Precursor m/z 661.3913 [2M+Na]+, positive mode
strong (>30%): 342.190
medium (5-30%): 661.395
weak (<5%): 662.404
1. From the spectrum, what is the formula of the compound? C16H25N5O2
2. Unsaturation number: 7
3. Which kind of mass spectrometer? Bruker timsTOF Pro 2
4. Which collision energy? 20 eV
5. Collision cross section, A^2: 239.7
